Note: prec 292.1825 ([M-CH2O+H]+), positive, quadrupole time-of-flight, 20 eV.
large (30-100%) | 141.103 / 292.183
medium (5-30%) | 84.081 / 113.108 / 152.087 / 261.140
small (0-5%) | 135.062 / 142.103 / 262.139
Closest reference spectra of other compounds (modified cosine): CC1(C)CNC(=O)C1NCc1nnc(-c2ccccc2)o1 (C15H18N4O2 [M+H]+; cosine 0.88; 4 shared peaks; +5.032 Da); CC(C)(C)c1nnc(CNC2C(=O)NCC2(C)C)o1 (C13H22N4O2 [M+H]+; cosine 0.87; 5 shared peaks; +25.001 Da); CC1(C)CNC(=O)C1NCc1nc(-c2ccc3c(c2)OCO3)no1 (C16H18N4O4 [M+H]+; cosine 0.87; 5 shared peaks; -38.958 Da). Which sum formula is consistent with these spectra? C17H24FN3O2. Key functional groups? amide, urea, benzene ring, aryl fluoride. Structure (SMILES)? CC1CCCC1NC(=O)NCCNC(=O)Cc1ccc(F)cc1. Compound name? 2-(4-fluorophenyl)-N-(2-{[(2-methylcyclopentyl)carbamoyl]amino}ethyl)acetamide.
